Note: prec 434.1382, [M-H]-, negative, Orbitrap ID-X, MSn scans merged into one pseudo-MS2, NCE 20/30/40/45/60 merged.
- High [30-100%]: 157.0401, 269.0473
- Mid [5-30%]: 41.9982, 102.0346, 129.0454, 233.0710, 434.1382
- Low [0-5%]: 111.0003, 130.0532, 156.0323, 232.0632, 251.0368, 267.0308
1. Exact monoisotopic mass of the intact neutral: 435.1462
2. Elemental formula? C23H22ClN5O2
3. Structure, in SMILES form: Cc1nn(C)c(C)c1CNC(=O)c1[nH]c2ccccc2c1NC(=O)c1ccc(Cl)cc1
